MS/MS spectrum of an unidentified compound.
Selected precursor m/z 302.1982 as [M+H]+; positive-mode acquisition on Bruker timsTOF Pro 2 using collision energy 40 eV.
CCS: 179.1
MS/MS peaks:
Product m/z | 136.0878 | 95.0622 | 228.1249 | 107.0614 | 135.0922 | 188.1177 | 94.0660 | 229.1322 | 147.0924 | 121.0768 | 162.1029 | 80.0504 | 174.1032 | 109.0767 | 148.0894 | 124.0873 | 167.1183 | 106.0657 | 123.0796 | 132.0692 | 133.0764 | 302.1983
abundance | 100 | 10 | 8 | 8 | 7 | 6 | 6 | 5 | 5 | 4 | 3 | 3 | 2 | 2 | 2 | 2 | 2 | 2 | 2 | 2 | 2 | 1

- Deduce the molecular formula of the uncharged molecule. C16H23N5O
- What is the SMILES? COCC1CN(c2ncc(C)c(C)n2)CC1c1cnn(C)c1
